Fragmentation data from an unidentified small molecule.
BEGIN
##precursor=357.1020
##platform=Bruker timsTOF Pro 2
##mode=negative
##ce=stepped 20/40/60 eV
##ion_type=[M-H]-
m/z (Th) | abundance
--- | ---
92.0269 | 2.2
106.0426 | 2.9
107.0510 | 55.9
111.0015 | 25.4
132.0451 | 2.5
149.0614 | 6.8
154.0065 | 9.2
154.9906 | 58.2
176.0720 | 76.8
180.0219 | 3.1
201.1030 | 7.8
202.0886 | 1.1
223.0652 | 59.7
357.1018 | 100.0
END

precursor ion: C19H18ClN2O3-
formula: C19H19ClN2O3
groups: amide; phenol; benzene ring; piperazine; aryl chloride
smiles: Cc1ccc(C(=O)N2CCN(C(=O)c3ccc(Cl)cc3)CC2)c(O)c1
